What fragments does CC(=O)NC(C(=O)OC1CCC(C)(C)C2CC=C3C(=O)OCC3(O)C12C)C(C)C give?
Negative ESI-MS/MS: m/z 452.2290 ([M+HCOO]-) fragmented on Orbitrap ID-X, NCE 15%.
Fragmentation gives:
140.0717[46%]
158.0822[6%]
247.1328[4%]
265.1431[100%]
388.2104[26%]
